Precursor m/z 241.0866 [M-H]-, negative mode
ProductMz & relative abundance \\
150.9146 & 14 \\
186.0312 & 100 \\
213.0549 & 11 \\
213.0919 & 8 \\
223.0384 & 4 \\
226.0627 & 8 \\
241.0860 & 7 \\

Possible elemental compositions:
C15H14O3 (-1.7 ppm), C6H16FN4O3P (-2.2 ppm), C9H15N4O2P (+2.5 ppm), C8H14N6OS (-4.6 ppm); 10 CHNOPSFCl formulas within 5 ppm
Which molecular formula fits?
C15H14O3
Top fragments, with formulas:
226.0627 C14H10O3-, 213.0919 C14H13O2-, 213.0549 C13H9O3-, 186.0312 C11H6O3-
Molecule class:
Naphthoquinones
Which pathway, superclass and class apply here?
Polyketides; Naphthalenes
Moieties:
ketone; benzene ring; prenyl
Connectivity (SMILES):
CC(C)=CCC1=C(O)c2ccccc2C(=O)C1=O
Name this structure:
lapachol
Occurrence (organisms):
Tabebuia rosea, Handroanthus impetiginosus and others
Instrument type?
Orbitrap ID-X
Energy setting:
45% (normalized)
